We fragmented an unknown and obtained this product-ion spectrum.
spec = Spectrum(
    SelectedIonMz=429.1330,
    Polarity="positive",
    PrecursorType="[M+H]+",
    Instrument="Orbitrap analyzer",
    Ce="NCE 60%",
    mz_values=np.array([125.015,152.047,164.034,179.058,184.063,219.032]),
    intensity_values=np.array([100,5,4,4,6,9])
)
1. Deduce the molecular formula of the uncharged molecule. C21H21ClN4O4
2. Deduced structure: COc1ccc(C=NNC(=O)c2ccn(Cc3ccc(Cl)cc3)n2)c(OC)c1OC
